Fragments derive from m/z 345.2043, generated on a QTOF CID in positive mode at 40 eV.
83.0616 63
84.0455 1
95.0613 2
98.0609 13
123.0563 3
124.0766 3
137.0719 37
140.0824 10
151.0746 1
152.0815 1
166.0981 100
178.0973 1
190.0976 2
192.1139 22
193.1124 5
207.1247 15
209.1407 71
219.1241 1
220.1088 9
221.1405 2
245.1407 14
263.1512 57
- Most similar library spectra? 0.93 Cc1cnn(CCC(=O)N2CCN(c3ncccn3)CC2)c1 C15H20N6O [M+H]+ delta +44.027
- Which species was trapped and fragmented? [M+H]+
- Formula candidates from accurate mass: C17H24N6O2 (+2.8 ppm), C21H28O4 (-5.0 ppm), C16H31F3O2S (-7.7 ppm); 38 CHNOPSFCl formulas within 10 ppm
- From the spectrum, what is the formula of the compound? C17H24N6O2
- Any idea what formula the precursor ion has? C17H25N6O2+
- Fragment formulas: 263.1512 C13H19N4O2+, 245.1407 C13H17N4O+, 209.1407 C10H17N4O+, 207.1247 C10H15N4O+, 192.1139 C10H14N3O+, 166.0981 C8H12N3O+, 137.0719 C7H9N2O+, 83.0616 C4H7N2+
- Top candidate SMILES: COc1cc(C)nc(N2CCN(C(=O)CCn3cc(C)cn3)CC2)n1
